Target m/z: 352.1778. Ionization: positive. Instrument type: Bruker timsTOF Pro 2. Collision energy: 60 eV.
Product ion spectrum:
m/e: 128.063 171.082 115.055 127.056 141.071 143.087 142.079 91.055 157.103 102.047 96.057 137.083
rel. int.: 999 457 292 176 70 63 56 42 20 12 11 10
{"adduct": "[M+H]+", "formula": "C19H21N5O2", "smiles": "Cc1nnc2n1CC(C(N)=O)N(C(=O)c1ccc(C3=CCCC3)cc1)C2"}
